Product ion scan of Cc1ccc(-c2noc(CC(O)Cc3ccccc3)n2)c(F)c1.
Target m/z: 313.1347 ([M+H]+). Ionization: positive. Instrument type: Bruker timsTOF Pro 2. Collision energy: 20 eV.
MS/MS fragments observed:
Ion m/z | rel. int. | label
:-: | :-: | :-:
103.055 | 5 | C8H7+
117.071 | 67 | 
121.065 | 34 | 
143.073 | 3 | 
145.066 | 74 | 
151.067 | 100 | C8H8FN2+
163.076 | 4 | 
177.047 | 7 | C9H6FN2O+
253.114 | 10 | C16H14FN2+
267.130 | 42 | C17H16FN2+
295.126 | 33 | C18H16FN2O+
313.136 | 24 | C18H18FN2O2+
